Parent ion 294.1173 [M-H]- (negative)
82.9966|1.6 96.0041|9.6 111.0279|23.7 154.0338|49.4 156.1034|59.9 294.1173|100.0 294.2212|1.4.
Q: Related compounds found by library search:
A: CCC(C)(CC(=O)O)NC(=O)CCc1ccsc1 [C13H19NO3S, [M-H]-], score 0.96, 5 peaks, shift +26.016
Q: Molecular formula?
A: C15H21NO3S
Q: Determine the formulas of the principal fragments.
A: 156.1034 C8H14NO2-; 154.0338 C7H8NOS-; 111.0279 C6H7S-; 96.0041 C5H4S-
Q: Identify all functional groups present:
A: carboxylic acid, amide, thiophene
Q: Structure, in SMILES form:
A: O=C(O)CC1(NC(=O)CCc2ccsc2)CCCCC1
Q: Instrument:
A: Bruker timsTOF Pro 2
Q: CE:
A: 20/40/60 eV combined
Q: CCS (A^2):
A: 173.1
